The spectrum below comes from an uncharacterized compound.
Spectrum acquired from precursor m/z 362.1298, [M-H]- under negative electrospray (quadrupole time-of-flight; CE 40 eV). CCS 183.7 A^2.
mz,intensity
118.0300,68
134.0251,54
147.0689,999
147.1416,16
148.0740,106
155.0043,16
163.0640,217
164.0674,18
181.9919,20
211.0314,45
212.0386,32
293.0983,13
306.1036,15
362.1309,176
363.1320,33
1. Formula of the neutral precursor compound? C16H21N5O3S
2. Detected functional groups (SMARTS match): amide; sulfonamide; benzene ring; piperidine
3. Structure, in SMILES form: CCC(=O)Nc1ccc(S(=O)(=O)N2CCCC(n3cncn3)C2)cc1
